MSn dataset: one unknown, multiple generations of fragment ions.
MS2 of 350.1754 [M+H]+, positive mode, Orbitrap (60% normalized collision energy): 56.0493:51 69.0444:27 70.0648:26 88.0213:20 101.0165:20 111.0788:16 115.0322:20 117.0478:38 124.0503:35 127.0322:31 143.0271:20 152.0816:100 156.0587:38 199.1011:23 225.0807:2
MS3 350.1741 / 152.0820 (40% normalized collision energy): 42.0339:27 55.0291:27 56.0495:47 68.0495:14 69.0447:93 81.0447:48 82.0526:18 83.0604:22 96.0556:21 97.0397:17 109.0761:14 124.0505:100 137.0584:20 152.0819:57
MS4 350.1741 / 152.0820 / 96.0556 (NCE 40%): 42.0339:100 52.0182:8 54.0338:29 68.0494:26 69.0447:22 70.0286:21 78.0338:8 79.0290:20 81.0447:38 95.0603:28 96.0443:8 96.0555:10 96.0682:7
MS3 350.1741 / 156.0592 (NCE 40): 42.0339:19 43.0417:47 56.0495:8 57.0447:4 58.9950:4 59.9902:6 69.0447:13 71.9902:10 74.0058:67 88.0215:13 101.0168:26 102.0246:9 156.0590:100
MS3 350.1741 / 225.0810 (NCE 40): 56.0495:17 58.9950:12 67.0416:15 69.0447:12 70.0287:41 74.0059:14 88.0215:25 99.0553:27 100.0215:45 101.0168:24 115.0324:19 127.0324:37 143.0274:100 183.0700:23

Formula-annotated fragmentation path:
C15H24N7OS+, minus C8H14N4S gives C7H10N3O+, minus C3H4O gives C4H6N3+
C15H24N7OS+, minus C9H14N4O gives C6H10N3S+
C15H24N7OS+, minus C6H11N3 gives C9H13N4OS+
{"formula": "C15H23N7OS", "smiles": "CCc1nsc(N2CCN(C(=O)Nc3cn(C)nc3CC)CC2)n1"}
